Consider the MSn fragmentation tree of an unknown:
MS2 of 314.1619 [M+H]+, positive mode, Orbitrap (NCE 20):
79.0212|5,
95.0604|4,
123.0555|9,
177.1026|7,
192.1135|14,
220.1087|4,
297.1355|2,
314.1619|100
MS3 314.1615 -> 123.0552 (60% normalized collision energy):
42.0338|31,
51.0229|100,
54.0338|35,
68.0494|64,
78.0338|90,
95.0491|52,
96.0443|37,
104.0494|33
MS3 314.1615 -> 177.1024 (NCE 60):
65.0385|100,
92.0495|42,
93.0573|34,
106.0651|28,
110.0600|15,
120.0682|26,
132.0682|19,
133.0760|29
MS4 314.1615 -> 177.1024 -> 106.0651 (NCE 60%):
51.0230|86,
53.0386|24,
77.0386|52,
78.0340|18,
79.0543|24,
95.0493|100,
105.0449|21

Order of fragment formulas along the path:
C16H20N5O2+ -(C10H13N3O)-> C6H7N2O+
C16H20N5O2+ -(C6H7N3O)-> C10H13N2O+
- Neutral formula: C16H19N5O2
- SMILES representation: Cc1cc(C(=O)NCc2cccc(N3CCOCC3)n2)cnn1
